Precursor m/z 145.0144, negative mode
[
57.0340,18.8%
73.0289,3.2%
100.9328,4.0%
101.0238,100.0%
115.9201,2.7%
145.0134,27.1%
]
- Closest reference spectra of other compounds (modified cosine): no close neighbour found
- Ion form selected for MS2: [M-H]-
- State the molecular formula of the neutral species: C5H6O5
- Is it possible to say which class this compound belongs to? Organic acids and derivatives > Keto acids and derivatives
- NP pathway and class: Fatty acids; Fatty Acids and Conjugates
- Best-matching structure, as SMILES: O=C(O)CCC(=O)C(=O)O
- What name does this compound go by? 2-ketoglutaric acid
- Source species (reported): Caenorhabditis elegans, Oryza sativa, Homo sapiens, Streptomyces venezuelae and 3 more
- MS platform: Orbitrap ID-X
- Which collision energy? NCE 15/20/60 merged
